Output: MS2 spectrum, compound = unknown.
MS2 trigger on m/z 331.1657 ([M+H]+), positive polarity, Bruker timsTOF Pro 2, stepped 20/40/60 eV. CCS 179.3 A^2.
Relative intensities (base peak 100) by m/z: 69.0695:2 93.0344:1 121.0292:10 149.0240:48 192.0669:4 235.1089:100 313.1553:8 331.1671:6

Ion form [M+H]+; neutral M computed as 331.1657 - 1.0073 = 330.1584.
10 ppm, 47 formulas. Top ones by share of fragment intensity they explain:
C11H22N8O2S -0.7 ppm, 100%
C18H22N2O4 +1.4 ppm, 100%
C13H23ClN6O2 +4.0 ppm, 100%
C12H23N6O3P +4.5 ppm, 100%
Tie-break: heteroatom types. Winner C18H22N2O4 (+1.4 ppm, RDBE 9); runner-up C11H22N8O2S needs more element kinds.
Assign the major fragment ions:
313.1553 C18H21N2O3+, loss of water (H2O)
235.1089 C12H15N2O3+, loss of C6H8O
192.0669 C10H10NO3+, loss of C8H13NO
149.0240 C8H5O3+, loss of C10H18N2O
121.0292 C7H5O2+, loss of C11H18N2O2
Spectrum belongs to 3-(4-cyclopentanecarbonylpiperazine-1-carbonyl)benzoic acid (C18H22N2O4); structure given as O=C(O)c1cccc(C(=O)N2CCN(C(=O)C3CCCC3)CC2)c1.
